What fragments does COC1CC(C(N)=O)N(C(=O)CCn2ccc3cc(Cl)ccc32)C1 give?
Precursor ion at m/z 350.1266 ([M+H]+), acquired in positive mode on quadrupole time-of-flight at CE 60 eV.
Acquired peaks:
m/e  rel_int
68.0494  566
100.0760  255
128.0501  243
129.0571  149
155.0727  128
164.0266  999
190.0417  123
Ion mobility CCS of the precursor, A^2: 171.5
